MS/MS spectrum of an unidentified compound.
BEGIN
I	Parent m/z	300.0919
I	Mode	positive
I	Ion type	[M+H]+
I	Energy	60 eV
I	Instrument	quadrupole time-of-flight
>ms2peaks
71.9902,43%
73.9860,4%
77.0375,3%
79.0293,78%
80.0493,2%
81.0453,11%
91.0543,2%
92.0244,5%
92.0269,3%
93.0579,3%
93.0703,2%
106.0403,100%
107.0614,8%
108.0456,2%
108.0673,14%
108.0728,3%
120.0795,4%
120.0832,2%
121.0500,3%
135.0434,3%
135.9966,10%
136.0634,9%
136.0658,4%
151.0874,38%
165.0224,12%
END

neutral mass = 299.0841
precursor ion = C14H14N5OS+
fragments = 165.0224 C6H5N4S+; 135.9966 C5H2N3S+; 106.0403 C5H4N3+; 79.0293 C4H3N2+; 71.9902 C2H2NS+
diagnostic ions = 77.0375 = phenyl
formula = C14H13N5OS
rdbe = 11
groups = amide, nitrile, thioether, benzene ring, pyrimidine
smiles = c1(C#N)cnc(SCC(=O)Nc2cccc(C)c2)nc1N
